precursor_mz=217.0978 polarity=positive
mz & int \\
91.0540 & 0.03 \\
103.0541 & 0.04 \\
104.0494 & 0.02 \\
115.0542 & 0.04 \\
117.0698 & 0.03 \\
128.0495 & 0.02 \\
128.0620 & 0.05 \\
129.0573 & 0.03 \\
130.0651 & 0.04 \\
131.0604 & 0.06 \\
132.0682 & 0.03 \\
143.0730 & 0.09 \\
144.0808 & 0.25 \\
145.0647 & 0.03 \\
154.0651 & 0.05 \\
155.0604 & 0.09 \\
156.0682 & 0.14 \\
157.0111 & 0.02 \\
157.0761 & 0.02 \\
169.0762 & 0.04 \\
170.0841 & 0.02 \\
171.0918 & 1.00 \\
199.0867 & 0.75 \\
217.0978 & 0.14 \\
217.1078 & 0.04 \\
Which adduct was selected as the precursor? [M+H]+. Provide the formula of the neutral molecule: C12H12N2O2. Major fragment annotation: 199.0867 C12H11N2O+, 171.0918 C11H11N2+, 156.0682 C10H8N2+, 155.0604 C10H7N2+, 144.0808 C10H10N+. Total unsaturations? 8. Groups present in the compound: carboxylic acid; benzene ring; pyrazole. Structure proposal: Cn1nc(C2CC2C(=O)O)c2ccccc21. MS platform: Orbitrap ID-X. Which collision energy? NCE 20/30/45/60 merged.
